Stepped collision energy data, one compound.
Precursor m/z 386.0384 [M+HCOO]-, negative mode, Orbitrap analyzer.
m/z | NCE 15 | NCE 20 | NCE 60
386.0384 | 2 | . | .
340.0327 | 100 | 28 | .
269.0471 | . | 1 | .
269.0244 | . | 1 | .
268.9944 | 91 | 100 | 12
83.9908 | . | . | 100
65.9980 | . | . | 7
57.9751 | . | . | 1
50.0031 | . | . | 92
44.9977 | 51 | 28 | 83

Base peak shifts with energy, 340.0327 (C14H12ClFN3O2S-) first, then 83.9908 (C3H2NS-) at the top of the ramp.
Fragments	340.0327 C14H12ClFN3O2S-; 83.9908 C3H2NS-
Formula	C14H13ClFN3O2S
Smiles	c1cc(F)c(Cl)cc1CNC(=O)c1csc(C(=O)NCC)n1
